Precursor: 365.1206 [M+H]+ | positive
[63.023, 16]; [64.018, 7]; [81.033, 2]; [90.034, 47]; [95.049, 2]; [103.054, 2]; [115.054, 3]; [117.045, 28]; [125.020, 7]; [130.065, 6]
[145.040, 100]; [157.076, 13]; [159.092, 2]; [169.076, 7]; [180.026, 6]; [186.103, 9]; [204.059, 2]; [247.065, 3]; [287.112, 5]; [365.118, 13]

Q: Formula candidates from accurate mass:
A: C20H22F2S2 (+0.6 ppm), C20H14F2N4O (-0.7 ppm), C12H24ClF2N2O4P (+0.8 ppm), C14H19ClF6N2 (-2.1 ppm); 58 CHNOPSFCl formulas within 5 ppm
Q: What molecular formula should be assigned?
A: C20H14F2N4O
Q: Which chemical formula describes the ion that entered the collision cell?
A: C20H15F2N4O+
Q: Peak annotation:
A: 186.103 C11H12N3+; 180.026 C9H4F2NO+; 169.076 C11H9N2+; 157.076 C10H9N2+; 64.018 C4H2N+
Q: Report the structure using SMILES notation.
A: O=C(c1cc2c(F)ccc(F)c2[nH]1)N1Cc2cnn(-c3ccccc3)c2C1
Q: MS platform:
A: Orbitrap ID-X, MSn scans merged into one pseudo-MS2
Q: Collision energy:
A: stepped or merged NCE 20/40/45/60
